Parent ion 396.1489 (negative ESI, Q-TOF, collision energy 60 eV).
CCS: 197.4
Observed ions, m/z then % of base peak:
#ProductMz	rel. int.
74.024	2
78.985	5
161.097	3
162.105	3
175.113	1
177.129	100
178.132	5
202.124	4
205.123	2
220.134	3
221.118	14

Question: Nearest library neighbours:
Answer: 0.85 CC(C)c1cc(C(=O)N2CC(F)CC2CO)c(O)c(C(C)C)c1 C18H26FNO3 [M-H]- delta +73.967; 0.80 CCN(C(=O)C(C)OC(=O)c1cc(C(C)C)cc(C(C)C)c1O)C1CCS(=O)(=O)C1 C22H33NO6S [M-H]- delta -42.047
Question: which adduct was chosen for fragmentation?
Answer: [M-H]-
Question: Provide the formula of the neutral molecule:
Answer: C19H27NO6S
Question: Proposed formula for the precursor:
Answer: C19H26NO6S-
Question: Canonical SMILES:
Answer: CC(C)c1cc(C(=O)OCC(=O)NC2CCS(=O)(=O)C2)c(O)c(C(C)C)c1
